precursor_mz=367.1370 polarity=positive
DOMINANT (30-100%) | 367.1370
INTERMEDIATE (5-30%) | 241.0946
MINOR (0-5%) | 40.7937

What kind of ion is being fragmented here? [M+Na]+. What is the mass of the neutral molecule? 344.1485. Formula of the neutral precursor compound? C17H20N4O4. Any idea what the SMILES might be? C1CC(Oc2nccnc2OC)CN(C(=O)c2cccn(C)c2=O)C1. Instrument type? Orbitrap ID-X. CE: NCE 20%.
